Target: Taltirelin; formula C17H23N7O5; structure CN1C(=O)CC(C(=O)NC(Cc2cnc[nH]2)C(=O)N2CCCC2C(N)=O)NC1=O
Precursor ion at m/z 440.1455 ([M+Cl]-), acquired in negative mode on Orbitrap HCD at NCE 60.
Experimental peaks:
(41.9980 18) [CNO-];
(67.0296 19) [C3H3N2-];
(108.0561 82) [C5H6N3-];
(113.0714 100) [C5H9N2O-];
(135.0669 28);
(136.0508 46) [C6H6N3O-];
(152.0820 27) [C7H10N3O-];
(167.0453 30)
